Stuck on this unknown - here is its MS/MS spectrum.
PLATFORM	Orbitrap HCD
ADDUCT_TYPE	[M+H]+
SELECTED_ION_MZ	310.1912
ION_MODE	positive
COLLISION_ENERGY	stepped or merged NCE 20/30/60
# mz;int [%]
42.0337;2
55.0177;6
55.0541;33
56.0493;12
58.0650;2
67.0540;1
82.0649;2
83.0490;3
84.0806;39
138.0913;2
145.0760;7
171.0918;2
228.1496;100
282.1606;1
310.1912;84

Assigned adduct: [M+H]+. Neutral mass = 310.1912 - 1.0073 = 309.1839 Da.
Searched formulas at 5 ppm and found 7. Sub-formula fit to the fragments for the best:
C19H23N3O -0.6 ppm, 100%
C9H21F2N9O +0.7 ppm, 97%
C11H27N5O3S +1.5 ppm, 95%
Record: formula C19H23N3O; mass accuracy -0.6 ppm; RDBE 10; chosen by fragment support.
Top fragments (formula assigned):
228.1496 C14H18N3+, loss of C5H6O
145.0760 C9H9N2+, loss of C10H15NO
84.0806 C5H10N+, loss of C14H14N2O; tetrahydropyridinium (piperidine type)
56.0493 C3H6N+, loss of C16H18N2O
55.0541 C4H7+, loss of C15H17N3O
Top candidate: 1-CYCLOBUTANECARBONYL-4-(1-PHENYL-1H-PYRAZOL-4-YL)PIPERIDINE, C19H23N3O, SMILES O=C(C1CCC1)N1CCC(c2cnn(-c3ccccc3)c2)CC1
